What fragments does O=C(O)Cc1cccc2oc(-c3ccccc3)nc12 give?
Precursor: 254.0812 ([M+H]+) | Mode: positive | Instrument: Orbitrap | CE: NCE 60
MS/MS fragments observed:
77.039 = 2.1 = C6H5+; 95.049 = 2.7; 105.033 = 2.8; 152.062 = 5.4; 153.070 = 28.0; 180.081 = 100.0 = C13H10N+; 208.076 = 51.5 = C14H10NO+
